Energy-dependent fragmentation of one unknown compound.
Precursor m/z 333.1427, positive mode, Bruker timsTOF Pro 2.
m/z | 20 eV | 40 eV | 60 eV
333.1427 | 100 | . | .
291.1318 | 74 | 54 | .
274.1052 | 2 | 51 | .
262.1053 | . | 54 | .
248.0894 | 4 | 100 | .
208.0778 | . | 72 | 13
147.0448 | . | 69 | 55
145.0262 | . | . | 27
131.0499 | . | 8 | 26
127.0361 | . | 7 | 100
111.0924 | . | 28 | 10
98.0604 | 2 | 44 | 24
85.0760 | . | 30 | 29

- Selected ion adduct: [M+H]+
- Major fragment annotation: 291.1318 C13H18F3N2O2+, 274.1052 C13H15F3NO2+, 262.1053 C12H15F3NO2+, 248.0894 C11H13F3NO2+, 145.0262 C7H4F3+, 111.0924 C6H11N2+, 98.0604 C5H8NO+, 85.0760 C4H9N2+
- Assigned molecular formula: C15H19F3N2O3
- Annotation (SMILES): O=C1CCN(CC(O)COc2ccccc2C(F)(F)F)CCN1
- Record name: 1-{2-hydroxy-3-[2-(trifluoromethyl)phenoxy]propyl}-1,4-diazepan-5-one
